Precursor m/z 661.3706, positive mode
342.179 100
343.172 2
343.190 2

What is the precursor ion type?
[2M+Na]+
Neutral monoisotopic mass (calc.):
319.1896
Assigned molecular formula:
C17H25N3O3
Can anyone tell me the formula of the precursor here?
C34H50N6NaO6+
MS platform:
Bruker timsTOF Pro 2
Which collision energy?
60 eV
CCS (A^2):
252.1
